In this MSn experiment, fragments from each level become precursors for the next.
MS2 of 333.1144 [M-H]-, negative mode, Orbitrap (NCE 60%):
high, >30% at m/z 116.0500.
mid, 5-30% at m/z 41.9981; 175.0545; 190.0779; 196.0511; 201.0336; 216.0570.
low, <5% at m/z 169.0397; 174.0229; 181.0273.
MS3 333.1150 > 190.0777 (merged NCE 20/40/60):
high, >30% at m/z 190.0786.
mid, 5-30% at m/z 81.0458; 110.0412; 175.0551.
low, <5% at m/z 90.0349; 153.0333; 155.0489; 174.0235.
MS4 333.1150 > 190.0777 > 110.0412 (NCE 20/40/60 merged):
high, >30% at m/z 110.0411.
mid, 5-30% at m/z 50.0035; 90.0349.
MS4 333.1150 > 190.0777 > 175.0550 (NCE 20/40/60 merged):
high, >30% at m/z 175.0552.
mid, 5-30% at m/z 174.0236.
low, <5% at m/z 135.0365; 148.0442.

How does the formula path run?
C19H14FN4O- -(C9H5NO)-> C10H9FN3- -(C4H4N2)-> C6H5FN-
C19H14FN4O- -(C9H5NO)-> C10H9FN3- -(CH3)-> C9H6FN3-
FORMULA	C19H15FN4O
SMILES	c1cc(-n2ccnc2C)c(F)cc1NC(=O)c1cccc(C#N)c1C
